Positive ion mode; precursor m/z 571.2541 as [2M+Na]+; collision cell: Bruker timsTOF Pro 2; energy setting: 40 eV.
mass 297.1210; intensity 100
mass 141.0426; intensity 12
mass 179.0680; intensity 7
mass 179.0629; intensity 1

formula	C15H18N2O3
fragments	297.1210 C15H18N2NaO3+; 179.0680 C8H12NaO3+; 141.0426 C7H6N2Na+
rdbe	8
smiles	CCC(CC)(CC(=O)Nc1cccc(C#N)c1)C(=O)O
name	3-[(3-cyanophenyl)carbamoyl]-2,2-diethylpropanoic acid
